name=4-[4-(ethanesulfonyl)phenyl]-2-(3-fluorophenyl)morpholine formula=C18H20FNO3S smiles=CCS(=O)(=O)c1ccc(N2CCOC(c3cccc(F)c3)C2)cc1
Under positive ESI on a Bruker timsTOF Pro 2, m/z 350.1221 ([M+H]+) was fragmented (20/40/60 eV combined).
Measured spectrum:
tall (>30%): 350.1232 [C18H21FNO3S+],226.1029 [C15H13FN+],212.0866 [C14H11FN+]
medium (5-30%): 257.1212,213.0942,109.0452 [C7H6F+],118.0653 [C8H8N+],260.0541 [C14H11FNOS+],305.0883 [C16H16FNO2S+],104.0500 [C7H6N+]
